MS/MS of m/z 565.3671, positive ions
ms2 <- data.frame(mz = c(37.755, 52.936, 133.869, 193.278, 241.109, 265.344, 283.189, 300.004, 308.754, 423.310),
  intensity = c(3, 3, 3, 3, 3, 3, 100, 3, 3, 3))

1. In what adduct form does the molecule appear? [2M+H]+
2. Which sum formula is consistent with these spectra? C12H22N6O2
3. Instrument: Bruker timsTOF Pro 2
4. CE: 20 eV
5. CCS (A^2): 217.2
